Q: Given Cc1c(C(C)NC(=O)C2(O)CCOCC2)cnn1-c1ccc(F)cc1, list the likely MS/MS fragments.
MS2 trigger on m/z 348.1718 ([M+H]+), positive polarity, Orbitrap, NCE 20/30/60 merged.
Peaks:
+++ >30%:
203.098 [C12H12FN2+]
++ 5-30%:
348.172 [C18H23FN3O3+] 136.055 177.082 [C10H10FN2+] 176.087
+ <5%:
162.071 161.063 187.066 [C11H8FN2+] 188.074 [C11H9FN2+] 44.049 [C2H6N+]
